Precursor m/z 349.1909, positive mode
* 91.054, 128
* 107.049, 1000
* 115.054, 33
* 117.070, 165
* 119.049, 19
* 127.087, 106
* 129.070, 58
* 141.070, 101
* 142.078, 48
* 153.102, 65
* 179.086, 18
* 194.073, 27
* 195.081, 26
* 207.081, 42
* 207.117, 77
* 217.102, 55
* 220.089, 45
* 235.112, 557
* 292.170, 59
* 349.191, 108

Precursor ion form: [M+H]+
Molecule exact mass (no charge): 348.1838
Which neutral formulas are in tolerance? C22H24N2O2 (-0.4 ppm), C9H23F3N8O3 (-2.6 ppm), C11H27ClF2N6O2 (-4.6 ppm); 20 CHNOPSFCl formulas within 5 ppm
What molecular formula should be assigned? C22H24N2O2
Annotated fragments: 235.112 C17H15O+, 127.087 C6H11N2O+, 117.070 C9H9+, 107.049 C7H7O+, 91.054 C7H7+
What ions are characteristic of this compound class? 91.054 = benzyl/tropylium
Structure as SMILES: CN(CCC=C1c2ccccc2COc2ccccc21)C1CCNC1=O
MS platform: Orbitrap ID-X
Which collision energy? 30% (normalized)
